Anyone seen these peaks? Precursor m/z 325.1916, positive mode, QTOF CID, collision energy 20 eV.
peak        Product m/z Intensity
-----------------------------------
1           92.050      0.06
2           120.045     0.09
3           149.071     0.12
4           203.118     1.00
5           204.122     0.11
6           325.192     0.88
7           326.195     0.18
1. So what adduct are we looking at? [M+H]+
2. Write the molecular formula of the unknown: C20H24N2O2
3. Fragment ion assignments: 203.118 C12H15N2O+, 149.071 C8H9N2O+, 120.045 C7H6NO+
4. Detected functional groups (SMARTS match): amide, benzene ring, pyridine, piperidine
5. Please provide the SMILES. Cc1ccc(C)c(OC2CCN(C(=O)c3cccc(C)n3)CC2)c1
6. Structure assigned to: 2-[4-(2,5-dimethylphenoxy)piperidine-1-carbonyl]-6-methylpyridine
